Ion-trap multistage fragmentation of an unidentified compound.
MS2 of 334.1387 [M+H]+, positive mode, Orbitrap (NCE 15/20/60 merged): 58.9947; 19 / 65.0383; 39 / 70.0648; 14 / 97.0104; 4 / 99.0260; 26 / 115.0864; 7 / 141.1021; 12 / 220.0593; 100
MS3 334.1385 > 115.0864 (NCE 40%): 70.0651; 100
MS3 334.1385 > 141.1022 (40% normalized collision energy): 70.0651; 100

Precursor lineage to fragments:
C17H21FN3OS+ -(C12H10FNS)-> C5H11N2O+
C17H21FN3OS+ -(C10H8FNS)-> C7H13N2O+
Question: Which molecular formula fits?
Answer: C17H20FN3OS
Question: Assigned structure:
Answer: s1c(-c2ccc(F)cc2)nc(C)c1C(C)NC(=O)C1CCCN1
